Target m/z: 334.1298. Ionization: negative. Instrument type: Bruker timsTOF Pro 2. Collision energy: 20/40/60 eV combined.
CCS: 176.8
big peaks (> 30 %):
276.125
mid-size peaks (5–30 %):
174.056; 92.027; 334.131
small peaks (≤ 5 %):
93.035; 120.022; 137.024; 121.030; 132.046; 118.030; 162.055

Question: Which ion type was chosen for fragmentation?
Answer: [M-H]-
Question: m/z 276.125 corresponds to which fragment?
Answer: C15H18NO4-
Question: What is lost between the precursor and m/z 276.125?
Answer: C2H2O2
Question: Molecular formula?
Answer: C17H21NO6
Question: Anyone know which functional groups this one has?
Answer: carboxylic acid, amide, benzene ring, morpholine
Question: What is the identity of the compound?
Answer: 2-{4-[3-(oxolan-2-yl)morpholine-4-carbonyl]phenoxy}acetic acid
Question: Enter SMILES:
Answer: O=C(O)COc1ccc(C(=O)N2CCOCC2C2CCCO2)cc1
